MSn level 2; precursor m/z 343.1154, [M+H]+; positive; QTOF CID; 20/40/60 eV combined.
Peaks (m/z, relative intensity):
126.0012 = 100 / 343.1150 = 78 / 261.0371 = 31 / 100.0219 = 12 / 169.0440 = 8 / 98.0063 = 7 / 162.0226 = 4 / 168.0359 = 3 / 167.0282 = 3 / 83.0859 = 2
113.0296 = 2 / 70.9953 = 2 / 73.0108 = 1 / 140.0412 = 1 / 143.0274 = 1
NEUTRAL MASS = 342.1072
PRECURSOR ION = C15H23N2O3S2+
FRAGMENTS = 261.0371 C9H13N2O3S2+, 169.0440 C7H9N2OS+, 168.0359 C7H8N2OS+, 162.0226 C5H8NO3S+, 126.0012 C5H4NOS+, 100.0219 C4H6NS+, 98.0063 C4H4NS+
FORMULA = C15H22N2O3S2
RDBE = 6
GROUPS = amide; sulfone; thiazole
SMILES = Cc1ncsc1C(=O)N(C1CCCCC1)C1CCS(=O)(=O)C1
